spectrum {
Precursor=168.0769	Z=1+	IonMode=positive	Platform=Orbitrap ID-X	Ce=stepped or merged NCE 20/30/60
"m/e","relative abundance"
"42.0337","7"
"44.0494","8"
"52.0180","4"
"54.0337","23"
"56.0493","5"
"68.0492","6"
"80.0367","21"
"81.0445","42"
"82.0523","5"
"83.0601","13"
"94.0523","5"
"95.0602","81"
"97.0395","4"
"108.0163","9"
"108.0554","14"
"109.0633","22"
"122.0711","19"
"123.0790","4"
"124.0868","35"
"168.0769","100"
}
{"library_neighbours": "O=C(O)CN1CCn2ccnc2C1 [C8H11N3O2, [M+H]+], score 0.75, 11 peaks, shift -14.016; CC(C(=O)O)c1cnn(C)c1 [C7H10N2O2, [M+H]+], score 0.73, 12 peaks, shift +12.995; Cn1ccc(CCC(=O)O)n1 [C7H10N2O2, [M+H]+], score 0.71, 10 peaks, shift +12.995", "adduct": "[M+H]+", "formula": "C7H9N3O2", "fragments": "124.0868 C6H10N3+, 81.0445 C4H5N2+, 54.0337 C3H4N+", "neutral_losses": "CO2 (carbon dioxide) to 124.0868", "groups": "carboxylic acid", "smiles": "CN(CC(=O)O)c1cnccn1", "name": "2-[methyl(pyrazin-2-yl)amino]acetic acid"}
